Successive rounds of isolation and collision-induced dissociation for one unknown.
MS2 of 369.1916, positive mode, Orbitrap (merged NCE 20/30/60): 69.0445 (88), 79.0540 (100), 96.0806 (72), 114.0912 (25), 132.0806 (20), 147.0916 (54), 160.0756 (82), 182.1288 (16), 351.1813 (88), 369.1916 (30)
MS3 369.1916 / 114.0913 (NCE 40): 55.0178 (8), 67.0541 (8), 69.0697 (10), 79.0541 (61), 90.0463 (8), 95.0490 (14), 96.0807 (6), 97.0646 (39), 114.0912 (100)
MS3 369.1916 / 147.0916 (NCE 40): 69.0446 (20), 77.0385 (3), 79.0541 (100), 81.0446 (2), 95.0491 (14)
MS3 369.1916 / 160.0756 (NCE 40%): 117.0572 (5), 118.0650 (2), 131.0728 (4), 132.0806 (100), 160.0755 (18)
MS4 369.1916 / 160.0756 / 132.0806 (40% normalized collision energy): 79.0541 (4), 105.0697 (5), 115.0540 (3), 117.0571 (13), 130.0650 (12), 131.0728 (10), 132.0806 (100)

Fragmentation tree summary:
C20H25N4O3+, minus C14H13N3O2 gives C6H12NO+
C20H25N4O3+, minus C11H14N2O3 gives C9H11N2+
C20H25N4O3+, minus C10H15N3O2 gives C10H10NO+, minus CO gives C9H10N+
Adduct	[M+H]+
Formula	C20H24N4O3
Smiles	c1cc(CC(=O)NC2CC(Cn3cccn3)CC2O)cc2c1NC(=O)CC2
